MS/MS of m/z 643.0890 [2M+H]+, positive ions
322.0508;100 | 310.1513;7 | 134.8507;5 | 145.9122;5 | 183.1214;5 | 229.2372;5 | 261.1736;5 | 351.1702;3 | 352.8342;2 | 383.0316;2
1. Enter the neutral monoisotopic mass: 321.0419
2. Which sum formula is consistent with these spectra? C13H11N3O5S
3. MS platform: Bruker timsTOF Pro 2
4. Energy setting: 20 eV
5. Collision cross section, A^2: 288.3
